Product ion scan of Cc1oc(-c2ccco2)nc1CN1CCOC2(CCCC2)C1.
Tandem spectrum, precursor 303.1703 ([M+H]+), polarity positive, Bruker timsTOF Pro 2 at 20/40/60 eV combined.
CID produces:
ProductMz  INTENSITY  annotation
69.0336  5  C4H5O+
94.0288  46  C5H4NO+
142.1233  12  C8H16NO+
162.0557  100  C9H8NO2+
303.1710  46  C17H23N2O3+
Ion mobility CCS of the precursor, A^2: 172.2
